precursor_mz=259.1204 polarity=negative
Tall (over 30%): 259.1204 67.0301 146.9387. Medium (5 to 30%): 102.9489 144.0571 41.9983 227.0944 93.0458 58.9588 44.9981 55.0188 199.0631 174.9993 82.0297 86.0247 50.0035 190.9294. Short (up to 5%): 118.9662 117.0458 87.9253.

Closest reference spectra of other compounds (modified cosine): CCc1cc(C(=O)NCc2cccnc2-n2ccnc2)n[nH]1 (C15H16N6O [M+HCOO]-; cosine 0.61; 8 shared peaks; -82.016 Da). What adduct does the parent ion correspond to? [M-H]-. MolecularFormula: C13H16N4O2. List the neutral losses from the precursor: CH4O (methanol) to 227.0944. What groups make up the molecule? amide, methoxy, pyridine, imidazole. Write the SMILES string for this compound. COC(C)C(=O)NCc1ccnc(-n2ccnc2)c1. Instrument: Orbitrap ID-X, MSn scans merged into one pseudo-MS2. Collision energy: merged NCE 20/30/40/60.
